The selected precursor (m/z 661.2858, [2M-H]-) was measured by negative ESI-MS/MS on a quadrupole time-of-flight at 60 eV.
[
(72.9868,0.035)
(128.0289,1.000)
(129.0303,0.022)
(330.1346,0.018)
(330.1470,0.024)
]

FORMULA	C16H21N5OS
FRAGMENTS	128.0289 C4H6N3S-
SMILES	c1ccccc1C1C(NC(=O)Nc2nnc(CC)s2)CCN1C
